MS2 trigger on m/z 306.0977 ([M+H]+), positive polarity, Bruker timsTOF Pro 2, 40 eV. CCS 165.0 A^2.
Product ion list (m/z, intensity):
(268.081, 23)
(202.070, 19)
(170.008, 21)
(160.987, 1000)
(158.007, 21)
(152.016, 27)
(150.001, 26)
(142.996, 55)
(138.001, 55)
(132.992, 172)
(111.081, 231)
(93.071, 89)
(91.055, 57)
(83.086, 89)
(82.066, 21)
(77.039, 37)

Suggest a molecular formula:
C13H17F2NO3S
Molecular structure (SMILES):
OC1(CCNC(=O)c2ccsc2C(F)F)CCCOC1
